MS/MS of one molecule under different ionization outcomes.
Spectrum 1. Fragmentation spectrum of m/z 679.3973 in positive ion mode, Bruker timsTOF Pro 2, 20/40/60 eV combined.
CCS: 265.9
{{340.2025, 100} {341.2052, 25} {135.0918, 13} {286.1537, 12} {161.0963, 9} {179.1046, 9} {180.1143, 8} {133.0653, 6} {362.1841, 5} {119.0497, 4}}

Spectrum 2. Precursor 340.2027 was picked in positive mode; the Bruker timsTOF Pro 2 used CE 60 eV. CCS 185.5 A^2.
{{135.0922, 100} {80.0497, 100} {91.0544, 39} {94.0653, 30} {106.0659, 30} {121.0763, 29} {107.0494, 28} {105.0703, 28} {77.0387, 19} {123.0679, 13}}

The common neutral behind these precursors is 339.1950 from 679.3973 as [2M+H]+, 339.1954 from 340.2027 as [M+H]+.
Formula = C20H25N3O2
Fragments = from the [M+H]+ precursor, 135.0922 C8H11N2+; 106.0659 C7H8N+; 94.0653 C6H8N+; 91.0544 C7H7+; 80.0497 C5H6N+
Smiles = CC(c1ccncc1)N(C)C(=O)NCc1ccccc1OCC1CC1
